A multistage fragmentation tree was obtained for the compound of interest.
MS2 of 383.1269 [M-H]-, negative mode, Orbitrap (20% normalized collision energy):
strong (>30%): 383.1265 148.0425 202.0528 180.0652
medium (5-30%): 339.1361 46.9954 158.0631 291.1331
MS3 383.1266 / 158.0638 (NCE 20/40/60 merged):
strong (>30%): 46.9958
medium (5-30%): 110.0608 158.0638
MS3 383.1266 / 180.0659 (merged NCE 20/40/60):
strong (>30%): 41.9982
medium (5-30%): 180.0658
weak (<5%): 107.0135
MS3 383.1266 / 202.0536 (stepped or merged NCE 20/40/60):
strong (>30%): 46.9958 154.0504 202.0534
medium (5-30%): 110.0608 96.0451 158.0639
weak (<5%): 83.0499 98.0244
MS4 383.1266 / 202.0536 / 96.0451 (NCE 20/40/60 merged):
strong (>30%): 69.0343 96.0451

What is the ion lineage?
C17H23N2O6S-, minus C10H11NO5 gives C7H12NOS-
C17H23N2O6S-, minus C8H13NO3S gives C9H10NO3-
C17H23N2O6S-, minus C9H11NO3 gives C8H12NO3S-, minus C3H6O2S gives C5H6NO-
{"formula": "C17H24N2O6S", "smiles": "COc1ccc(C(=O)NCCC(=O)NC(CCSC)C(=O)O)cc1OC"}
